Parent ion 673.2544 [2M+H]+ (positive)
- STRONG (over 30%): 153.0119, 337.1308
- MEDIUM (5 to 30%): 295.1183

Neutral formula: C17H21ClN2O3
Parent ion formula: C34H43Cl2N4O6+
Compound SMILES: CC(=O)N1CCOC2CCN(C(=O)c3ccc(Cl)c(C)c3)CC21
Instrument: Bruker timsTOF Pro 2
Collision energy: 20/40/60 eV combined
Collision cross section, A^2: 247.2
